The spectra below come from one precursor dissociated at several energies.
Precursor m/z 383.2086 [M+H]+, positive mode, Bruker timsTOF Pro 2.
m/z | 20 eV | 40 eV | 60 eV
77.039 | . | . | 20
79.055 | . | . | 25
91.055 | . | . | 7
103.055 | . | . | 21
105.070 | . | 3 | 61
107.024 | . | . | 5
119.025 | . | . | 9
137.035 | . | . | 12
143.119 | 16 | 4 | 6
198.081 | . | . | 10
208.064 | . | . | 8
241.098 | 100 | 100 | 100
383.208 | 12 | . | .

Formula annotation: C21H26N4O3
Translate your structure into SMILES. c1(C)cc(Oc2ccc(NC(=O)N3CCN4CCOCC4C3)cn2)ccc1C
